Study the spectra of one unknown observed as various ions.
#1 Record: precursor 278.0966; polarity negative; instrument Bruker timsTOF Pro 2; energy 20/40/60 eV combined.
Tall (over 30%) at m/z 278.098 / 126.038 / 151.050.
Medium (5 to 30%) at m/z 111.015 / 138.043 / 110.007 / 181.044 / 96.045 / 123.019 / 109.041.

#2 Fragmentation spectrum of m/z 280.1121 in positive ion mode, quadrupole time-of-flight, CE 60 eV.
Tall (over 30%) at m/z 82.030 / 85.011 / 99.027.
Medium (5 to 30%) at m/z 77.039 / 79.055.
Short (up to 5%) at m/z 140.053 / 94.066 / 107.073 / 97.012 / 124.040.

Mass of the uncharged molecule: 279.1039 from 278.0966 as [M-H]-; 279.1048 from 280.1121 as [M+H]+.
1. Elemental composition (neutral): C13H17N3O2S
2. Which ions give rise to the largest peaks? from the [M-H]- precursor, 151.050 C7H7N2O2-, 138.043 C6H6N2O2-, 126.038 C6H8NS-, 111.015 C5H5NS-, 110.007 C5H4NS-
3. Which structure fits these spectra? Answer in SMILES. Cc1noc(C)c1C(=O)NCc1nc(C(C)C)cs1
